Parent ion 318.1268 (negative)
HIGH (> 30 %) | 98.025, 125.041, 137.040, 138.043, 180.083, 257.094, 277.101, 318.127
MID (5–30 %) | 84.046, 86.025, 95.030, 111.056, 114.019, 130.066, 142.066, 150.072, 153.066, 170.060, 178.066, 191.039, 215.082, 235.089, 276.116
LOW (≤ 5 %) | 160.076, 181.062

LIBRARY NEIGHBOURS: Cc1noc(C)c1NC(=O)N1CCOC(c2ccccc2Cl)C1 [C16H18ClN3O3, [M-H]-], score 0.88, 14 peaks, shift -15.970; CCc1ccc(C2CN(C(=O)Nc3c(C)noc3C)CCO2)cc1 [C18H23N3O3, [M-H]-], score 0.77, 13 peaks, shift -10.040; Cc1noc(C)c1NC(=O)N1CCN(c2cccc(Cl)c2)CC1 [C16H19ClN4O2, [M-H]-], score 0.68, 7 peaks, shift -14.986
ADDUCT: [M-H]-
NEUTRAL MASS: 319.1332
FORMULA: C16H18FN3O3
FRAGMENTS: 180.083 C10H11FNO-; 138.043 C6H6N2O2-; 137.040 C8H6FO-; 125.041 C7H6FO-; 98.025 C4H4NO2-
SMILES: c1(C2CN(C(=O)Nc3c(C)noc3C)CCO2)ccccc1F
INSTRUMENT: Bruker timsTOF Pro 2
COLLISION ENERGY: 20 eV
CCS: 177.6
